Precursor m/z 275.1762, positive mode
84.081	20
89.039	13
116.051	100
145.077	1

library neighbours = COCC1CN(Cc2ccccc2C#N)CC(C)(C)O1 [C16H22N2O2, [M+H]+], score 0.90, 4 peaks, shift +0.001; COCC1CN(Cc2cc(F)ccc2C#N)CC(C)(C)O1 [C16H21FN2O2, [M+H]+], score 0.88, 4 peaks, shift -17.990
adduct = [M+H]+
candidate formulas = C9H22N8S (+0.4 ppm), C16H22N2O2 (+2.9 ppm), C15H27ClO2 (-3.8 ppm), C11H22F4N2O (+7.6 ppm), C9H19FN8O (+8.5 ppm); 9 CHNOPSFCl formulas within 10 ppm
formula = C16H22N2O2
smiles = COCC1CN(Cc2ccc(C#N)cc2)CC(C)(C)O1
name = 4-{[6-(methoxymethyl)-2,2-dimethylmorpholin-4-yl]methyl}benzonitrile
instrument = Bruker timsTOF Pro 2
collision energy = 40 eV
ccs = 171.9
